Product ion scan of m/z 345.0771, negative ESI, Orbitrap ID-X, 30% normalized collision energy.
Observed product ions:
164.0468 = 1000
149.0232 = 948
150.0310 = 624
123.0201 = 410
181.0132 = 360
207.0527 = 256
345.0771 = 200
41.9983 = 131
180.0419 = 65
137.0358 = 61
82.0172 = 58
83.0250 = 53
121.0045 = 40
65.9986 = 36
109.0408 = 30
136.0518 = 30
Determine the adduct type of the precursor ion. [M-H]-
Formulas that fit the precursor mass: C8H17Cl2FN8O2 (+2.4 ppm), C16H15ClN4O3 (+3.2 ppm), C16H14F4O4 (+4.5 ppm), C16H23ClO2S2 (+4.6 ppm), C16H15ClF4N2 (-4.7 ppm); 52 CHNOPSFCl formulas within 5 ppm
Suggest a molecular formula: C16H15ClN4O3
What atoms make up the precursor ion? C16H14ClN4O3-
Product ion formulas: 207.0527 C8H7N4O3-, 180.0419 C7H6N3O3-, 164.0468 C7H6N3O2-, 150.0310 C6H4N3O2-, 121.0045 C5HN2O2-, 41.9983 CNO-
Which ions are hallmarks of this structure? 41.9983 = cyanate
Resolved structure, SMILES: Cc1noc2ncn(CC(=O)NCCc3ccccc3Cl)c(=O)c12
Give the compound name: N-[2-(2-CHLOROPHENYL)ETHYL]-2-{3-METHYL-4-OXO-4H,5H-[1,2]OXAZOLO[5,4-D]PYRIMIDIN-5-YL}ACETAMIDE
